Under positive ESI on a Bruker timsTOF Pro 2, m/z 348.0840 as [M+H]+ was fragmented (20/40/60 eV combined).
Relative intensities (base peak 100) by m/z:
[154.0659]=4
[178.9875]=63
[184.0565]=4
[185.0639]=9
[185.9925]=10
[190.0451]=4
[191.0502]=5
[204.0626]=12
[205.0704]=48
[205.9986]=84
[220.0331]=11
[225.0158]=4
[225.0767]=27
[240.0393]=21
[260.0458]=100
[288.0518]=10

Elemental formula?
C13H13ClF3N5O
Structure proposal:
CC(C)(NC(N)=O)c1cn(-c2ccc(Cl)cc2C(F)(F)F)nn1
